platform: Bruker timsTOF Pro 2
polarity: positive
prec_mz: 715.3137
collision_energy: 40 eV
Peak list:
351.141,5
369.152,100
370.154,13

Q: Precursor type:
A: [2M+Na]+
Q: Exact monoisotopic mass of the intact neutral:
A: 346.1617
Q: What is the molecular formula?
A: C15H21F3N4O2
